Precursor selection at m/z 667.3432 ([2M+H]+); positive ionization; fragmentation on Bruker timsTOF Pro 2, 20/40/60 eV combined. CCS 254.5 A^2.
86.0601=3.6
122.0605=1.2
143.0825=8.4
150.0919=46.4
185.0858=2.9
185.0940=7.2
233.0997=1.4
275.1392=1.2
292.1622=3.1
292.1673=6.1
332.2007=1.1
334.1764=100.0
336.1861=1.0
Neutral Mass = 333.1689
Formula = C17H23N3O4
Precursor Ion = C34H47N6O8+
Fragments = 334.1764 C17H24N3O4+; 292.1673 C15H22N3O3+; 185.0940 C8H13N2O3+; 150.0919 C9H12NO+; 143.0825 C6H11N2O2+
Smiles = CCOc1ccc(N2CC(C(=O)NCCNC(C)=O)CC2=O)cc1
